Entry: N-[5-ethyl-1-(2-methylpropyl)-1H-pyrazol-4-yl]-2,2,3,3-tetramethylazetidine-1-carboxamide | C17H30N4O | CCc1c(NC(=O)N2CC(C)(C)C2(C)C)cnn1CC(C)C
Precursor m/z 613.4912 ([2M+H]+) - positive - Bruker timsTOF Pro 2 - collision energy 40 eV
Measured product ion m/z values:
strong (>30%): 307.2504
medium (5-30%): 194.1298 223.1564
